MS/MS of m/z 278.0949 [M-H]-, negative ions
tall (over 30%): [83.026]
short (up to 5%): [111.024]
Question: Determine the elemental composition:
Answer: C13H14FN3O3
Question: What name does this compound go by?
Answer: 2-fluoro-6-hydroxy-N-[1-(5-methyl-1,2,4-oxadiazol-3-yl)propyl]benzamide
Question: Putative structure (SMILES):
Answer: CCC(NC(=O)c1c(O)cccc1F)c1noc(C)n1
Question: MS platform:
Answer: Bruker timsTOF Pro 2
Question: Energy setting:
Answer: stepped 20/40/60 eV
Question: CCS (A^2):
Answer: 166.2
